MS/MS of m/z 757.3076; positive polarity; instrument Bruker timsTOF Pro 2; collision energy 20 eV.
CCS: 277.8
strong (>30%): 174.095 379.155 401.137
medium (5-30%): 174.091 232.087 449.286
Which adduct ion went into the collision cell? [2M+H]+. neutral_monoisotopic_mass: 378.1492. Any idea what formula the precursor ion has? C42H39F2N8O4+. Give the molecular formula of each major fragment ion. 174.091 C11H12NO+. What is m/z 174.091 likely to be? C11H12NO+. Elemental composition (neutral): C21H19FN4O2. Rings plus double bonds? 14. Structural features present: amide; lactam; benzene ring; pyrazole; aryl fluoride. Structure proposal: CC(NC(=O)c1ccn(-c2ccc(F)cc2)n1)c1ccc2c(c1)CCC(=O)N2.
